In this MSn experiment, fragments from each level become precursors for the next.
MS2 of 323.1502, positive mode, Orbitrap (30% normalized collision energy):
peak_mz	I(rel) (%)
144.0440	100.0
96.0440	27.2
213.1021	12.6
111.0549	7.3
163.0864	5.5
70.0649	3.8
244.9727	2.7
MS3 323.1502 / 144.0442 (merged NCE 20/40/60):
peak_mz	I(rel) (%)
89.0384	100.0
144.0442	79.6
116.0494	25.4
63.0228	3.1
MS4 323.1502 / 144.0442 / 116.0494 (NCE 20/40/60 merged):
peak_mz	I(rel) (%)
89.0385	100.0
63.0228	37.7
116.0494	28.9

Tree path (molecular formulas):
C18H19N4O2+, minus C9H13N3O gives C9H6NO+, minus CO gives C8H6N+
adduct	[M+H]+
formula	C18H18N4O2
smiles	N1(C(=O)c2cc3ccccc3[nH]2)CCC(Oc2ccc(C)nn2)C1
